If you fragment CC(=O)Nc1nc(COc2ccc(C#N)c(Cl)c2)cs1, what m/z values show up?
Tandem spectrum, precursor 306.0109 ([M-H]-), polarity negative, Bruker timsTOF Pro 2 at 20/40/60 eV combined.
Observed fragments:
+++ above 30% of base peak: 264.000 [C11H7ClN3OS-], 306.011 [C13H9ClN3O2S-]. ++ 5-30%: 141.048, 151.989 [C7H3ClNO-], 151.992, 151.996, 189.993, 189.997. + below 5%: 114.036 [C8H4N-], 141.046, 206.019, 206.025, 270.038.
Ion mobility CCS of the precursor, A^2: 167.9
